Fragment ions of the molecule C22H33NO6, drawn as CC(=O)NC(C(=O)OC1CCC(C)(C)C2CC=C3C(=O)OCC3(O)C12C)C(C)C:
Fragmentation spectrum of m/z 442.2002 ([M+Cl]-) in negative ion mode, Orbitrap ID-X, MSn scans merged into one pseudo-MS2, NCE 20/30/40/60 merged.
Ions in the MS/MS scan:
	41.003 Th, 11
	41.998 Th, 3
	43.019 Th, 4
	58.006 Th, 6
	68.050 Th, 9
	71.050 Th, 3
	112.077 Th, 39
	116.072 Th, 18
	119.050 Th, 3
	125.024 Th, 20
	140.071 Th, 100
	147.045 Th, 19
	158.082 Th, 17
	191.107 Th, 3
	203.143 Th, 3
	231.102 Th, 2
	247.133 Th, 24
	265.143 Th, 59
	388.210 Th, 28
	442.198 Th, 84
